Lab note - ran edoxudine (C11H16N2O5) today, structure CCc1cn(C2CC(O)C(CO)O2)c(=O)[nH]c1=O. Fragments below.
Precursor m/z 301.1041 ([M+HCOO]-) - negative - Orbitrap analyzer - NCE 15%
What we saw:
over 30%: 255.0976
5 to 30%: 44.9977
up to 5%: 41.9981
